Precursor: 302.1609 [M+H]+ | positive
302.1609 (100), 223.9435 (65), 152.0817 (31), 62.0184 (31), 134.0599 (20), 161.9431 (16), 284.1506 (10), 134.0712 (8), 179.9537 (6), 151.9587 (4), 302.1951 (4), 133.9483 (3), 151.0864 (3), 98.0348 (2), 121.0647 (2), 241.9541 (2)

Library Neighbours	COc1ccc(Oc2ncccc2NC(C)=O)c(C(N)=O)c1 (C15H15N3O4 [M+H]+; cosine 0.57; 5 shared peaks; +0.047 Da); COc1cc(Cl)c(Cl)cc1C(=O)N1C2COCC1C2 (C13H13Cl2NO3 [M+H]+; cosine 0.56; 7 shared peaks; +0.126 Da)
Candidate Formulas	C15H19N5O2 (-0.8 ppm), C12H23ClF3N3 (+1.2 ppm), C10H20ClN9 (+2.0 ppm), C12H25F2NO3S (+4.3 ppm), C12H20FN5O3 (-4.6 ppm); 12 CHNOPSFCl formulas within 5 ppm
Formula	C15H19N5O2
Smiles	c1n[nH]c(C2CCC(CNC(=O)c3ccncc3CC)O2)n1
Instrument	Orbitrap ID-X
Collision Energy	NCE 20
